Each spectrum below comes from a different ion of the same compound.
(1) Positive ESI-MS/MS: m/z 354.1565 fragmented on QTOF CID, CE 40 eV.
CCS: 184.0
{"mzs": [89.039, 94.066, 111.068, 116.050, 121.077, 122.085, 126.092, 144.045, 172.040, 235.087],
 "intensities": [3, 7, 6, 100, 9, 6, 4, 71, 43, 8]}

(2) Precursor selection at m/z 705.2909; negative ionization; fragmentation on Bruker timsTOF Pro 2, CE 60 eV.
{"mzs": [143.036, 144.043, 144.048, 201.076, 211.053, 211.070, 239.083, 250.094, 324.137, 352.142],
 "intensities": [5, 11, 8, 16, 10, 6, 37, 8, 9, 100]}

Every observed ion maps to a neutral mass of 353.1492 from 354.1565 as [M+H]+, 353.1491 from 705.2909 as [2M-H]-.
FORMULA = C18H19N5O3
FRAGMENTS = from the [2M-H]- precursor, 352.142 C18H18N5O3-; 239.083 C14H11N2O2-
SMILES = COC1CN(C(=O)c2cc(O)nc3ccccc23)CC1c1cn(C)nn1
